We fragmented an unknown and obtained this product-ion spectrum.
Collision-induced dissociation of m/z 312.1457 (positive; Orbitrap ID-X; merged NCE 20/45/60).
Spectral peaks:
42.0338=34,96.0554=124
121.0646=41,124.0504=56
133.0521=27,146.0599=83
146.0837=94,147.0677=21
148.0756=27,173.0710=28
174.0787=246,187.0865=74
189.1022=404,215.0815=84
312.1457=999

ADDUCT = [M+H]+
FORMULA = C16H17N5O2
SMILES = COc1ccc(-c2cc(C(=O)Nc3cnn(C)c3)n(C)n2)cc1
